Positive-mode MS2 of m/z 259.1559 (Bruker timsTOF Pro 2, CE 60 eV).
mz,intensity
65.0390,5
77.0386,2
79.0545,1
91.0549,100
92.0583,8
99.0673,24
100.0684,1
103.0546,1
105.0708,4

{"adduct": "[M+H]+", "neutral_mass": "258.1481", "formula": "C14H18N4O", "smiles": "CC(C)C(C(=O)Nc1nncn1C)c1ccccc1"}
